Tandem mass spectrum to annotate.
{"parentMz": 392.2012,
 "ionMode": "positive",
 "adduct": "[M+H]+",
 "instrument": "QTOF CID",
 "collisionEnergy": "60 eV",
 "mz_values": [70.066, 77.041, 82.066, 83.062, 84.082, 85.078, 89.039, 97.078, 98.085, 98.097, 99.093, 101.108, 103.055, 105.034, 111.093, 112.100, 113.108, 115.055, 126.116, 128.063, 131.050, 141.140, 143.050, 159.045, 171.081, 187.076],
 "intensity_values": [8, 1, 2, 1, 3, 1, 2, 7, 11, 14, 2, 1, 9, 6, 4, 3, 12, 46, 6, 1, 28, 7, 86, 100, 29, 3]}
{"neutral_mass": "391.1930", "precursor_ion": "C20H30N3O3S+", "fragments": "171.081 C12H11O+; 143.050 C10H7O+; 141.140 C8H17N2+; 115.055 C9H7+; 113.108 C6H13N2+; 98.097 C6H12N+; 98.085 C5H10N2+; 70.066 C4H8N+", "formula": "C20H29N3O3S", "smiles": "CCOc1ccc(S(=O)(=O)NC(C)CN2CCN(C)CC2)c2ccccc12", "name": "4-ethoxy-N-[1-(4-methylpiperazin-1-yl)propan-2-yl]naphthalene-1-sulfonamide"}
